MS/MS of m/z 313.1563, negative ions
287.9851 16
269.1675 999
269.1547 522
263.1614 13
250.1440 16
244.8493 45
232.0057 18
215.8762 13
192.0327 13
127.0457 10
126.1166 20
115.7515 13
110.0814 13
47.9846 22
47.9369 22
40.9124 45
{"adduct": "[M-H]-", "formula": "C18H22N2O3", "fragments": "269.1675 C17H21N2O-", "neutral_losses": "CO2 (carbon dioxide) to 269.1675", "smiles": "Cc1cc(CN2CCN(c3ccccc3)C(C)C2)oc1C(=O)O", "instrument": "Bruker timsTOF Pro 2", "collision_energy": "stepped 20/40/60 eV", "ccs": "208.6"}
